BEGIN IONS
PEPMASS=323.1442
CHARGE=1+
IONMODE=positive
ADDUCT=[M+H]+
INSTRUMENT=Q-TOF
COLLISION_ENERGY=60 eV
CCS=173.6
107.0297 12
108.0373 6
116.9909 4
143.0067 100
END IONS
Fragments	143.0067 C7H5ClF+; 108.0373 C7H5F+; 107.0297 C7H4F+
Formula	C16H20ClFN4
Groups	tertiary amine; benzene ring; piperidine; aryl fluoride; aryl chloride
Smiles	c1(F)cc(Cl)ccc1CN1CCC(c2nncn2CC)CC1
